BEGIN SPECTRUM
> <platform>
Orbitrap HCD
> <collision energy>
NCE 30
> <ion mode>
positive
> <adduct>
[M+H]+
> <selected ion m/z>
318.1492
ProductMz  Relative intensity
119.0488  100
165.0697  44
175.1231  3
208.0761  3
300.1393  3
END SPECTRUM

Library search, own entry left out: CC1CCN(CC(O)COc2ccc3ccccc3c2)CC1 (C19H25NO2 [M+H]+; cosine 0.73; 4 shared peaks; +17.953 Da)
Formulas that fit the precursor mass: C13H21ClFN5O (+0.2 ppm), C10H24FN3O5S (-0.5 ppm), C21H19NO2 (+1.1 ppm), C8H18F3N7O3 (-1.3 ppm), C16H22F3NS (-1.8 ppm); 20 CHNOPSFCl formulas within 5 ppm
Molecular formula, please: C21H19NO2
Note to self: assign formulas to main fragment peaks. 300.1393 C21H18NO+, 165.0697 C13H9+, 119.0488 C8H7O+
Neutral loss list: H2O (water) to 300.1393
SMILES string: Cc1ccc(C(=O)Nc2cccc(C(O)c3ccccc3)c2)cc1
